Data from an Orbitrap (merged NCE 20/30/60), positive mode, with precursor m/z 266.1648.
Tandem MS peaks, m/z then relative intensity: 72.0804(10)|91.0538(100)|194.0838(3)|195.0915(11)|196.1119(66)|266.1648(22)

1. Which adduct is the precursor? [M+H]+
2. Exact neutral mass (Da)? 265.1579
3. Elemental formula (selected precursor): C17H20N3+
4. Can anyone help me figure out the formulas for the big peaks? 196.1119 C14H14N+; 91.0538 C7H7+
5. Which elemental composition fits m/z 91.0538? C7H7+
6. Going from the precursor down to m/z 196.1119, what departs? C3H6N2
7. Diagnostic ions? 91.0538 = benzyl/tropylium
8. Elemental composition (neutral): C17H19N3
9. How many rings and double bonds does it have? 10
10. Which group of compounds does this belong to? Benzenoids > Benzene and substituted derivatives > Phenylmethylamines
11. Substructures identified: aniline nitrogen, benzene ring
12. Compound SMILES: c1ccccc1CN(CC1=NCCN1)c1ccccc1
13. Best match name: antazoline
